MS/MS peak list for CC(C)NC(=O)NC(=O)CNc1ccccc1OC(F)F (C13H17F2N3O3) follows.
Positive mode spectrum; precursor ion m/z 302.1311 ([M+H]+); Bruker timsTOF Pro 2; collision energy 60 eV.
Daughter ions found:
strong (>30%): 77.0390 97.0452 104.0499 120.0447 124.0563 132.0450
medium (5-30%): 91.0549 93.0339 101.0350 125.0400 134.0412 152.0509
weak (<5%): 65.0391 95.0294 102.0346 105.0339 119.0363 122.0598
Ion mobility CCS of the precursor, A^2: 168.7
